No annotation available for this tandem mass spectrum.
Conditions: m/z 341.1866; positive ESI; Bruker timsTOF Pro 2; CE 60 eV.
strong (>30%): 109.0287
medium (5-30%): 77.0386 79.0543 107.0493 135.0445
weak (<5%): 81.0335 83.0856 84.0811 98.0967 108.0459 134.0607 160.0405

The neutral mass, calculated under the [M+H]+ assumption, is 341.1866 - 1.0073 = 340.1793 Da.
formula_candidates=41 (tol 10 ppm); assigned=C20H24N2O3; error=+1.9 ppm; rdbe=10
Fragment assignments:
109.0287 C6H5O2+, loss of C14H20N2O
108.0459 C6H6NO+, loss of C14H19NO2
107.0493 C7H7O+, loss of C13H18N2O2
79.0543 C6H7+, loss of C14H18N2O3
77.0386 C6H5+, loss of C14H20N2O3; phenyl
Fragment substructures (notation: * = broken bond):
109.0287 *C(=O)c1occc1C
108.0459 *C(=O)N1CCCC(*)C1
The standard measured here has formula C20H24N2O3 and structure Cc1cc(C(=O)N2CCCC(C)C2)ccc1NC(=O)c1occc1C.
